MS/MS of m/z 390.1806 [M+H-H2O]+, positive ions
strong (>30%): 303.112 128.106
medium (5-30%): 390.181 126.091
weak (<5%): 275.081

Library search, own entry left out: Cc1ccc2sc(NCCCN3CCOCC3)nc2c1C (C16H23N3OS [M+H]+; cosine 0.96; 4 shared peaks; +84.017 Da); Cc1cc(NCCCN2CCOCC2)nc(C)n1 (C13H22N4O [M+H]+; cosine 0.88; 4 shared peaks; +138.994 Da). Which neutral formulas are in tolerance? C13H31F2N5O3S2 (+0.6 ppm), C13H31FN3O8P (+1.5 ppm), C23H25N3O4 (-1.5 ppm), C17H31Cl2N5O2 (-3.9 ppm), C16H22F5N7 (-4.4 ppm); 49 CHNOPSFCl formulas within 5 ppm. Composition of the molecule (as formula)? C23H25N3O4. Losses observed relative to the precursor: C4H9NO (morpholine) to 303.112. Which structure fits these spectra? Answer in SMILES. O=C(Nc1ccccc1C(=O)NCCCN1CCOCC1)c1cc2ccccc2o1. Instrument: Orbitrap ID-X. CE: NCE 30.
